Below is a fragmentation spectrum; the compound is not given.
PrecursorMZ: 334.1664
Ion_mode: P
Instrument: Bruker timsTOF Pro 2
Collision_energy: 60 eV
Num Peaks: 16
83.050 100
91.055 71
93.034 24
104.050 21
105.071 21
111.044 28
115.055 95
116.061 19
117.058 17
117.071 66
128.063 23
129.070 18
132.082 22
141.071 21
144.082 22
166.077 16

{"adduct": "[M+H]+", "formula": "C18H23NO5", "name": "(1R,2S,3R)-5-(2-methyl-2-phenylmorpholine-4-carbonyl)cyclohex-4-ene-1,2,3-triol", "smiles": "CC1(c2ccccc2)CN(C(=O)C2=CC(O)C(O)C(O)C2)CCO1"}
